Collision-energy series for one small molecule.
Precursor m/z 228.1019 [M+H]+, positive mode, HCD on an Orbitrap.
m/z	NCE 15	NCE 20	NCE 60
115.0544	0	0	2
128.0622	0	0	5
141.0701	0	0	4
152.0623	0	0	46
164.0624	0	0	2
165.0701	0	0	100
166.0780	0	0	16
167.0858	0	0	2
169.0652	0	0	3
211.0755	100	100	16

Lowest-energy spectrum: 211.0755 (C14H11O2+) on top. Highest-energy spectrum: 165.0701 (C13H9+) on top.
fragments	211.0755 C14H11O2+; 166.0780 C13H10+; 165.0701 C13H9+; 152.0623 C12H8+
formula	C14H13NO2
name	4'-(Aminomethyl)-biphenyl-3-carboxylic acid
smiles	c1(C(=O)O)cccc(-c2ccc(CN)cc2)c1
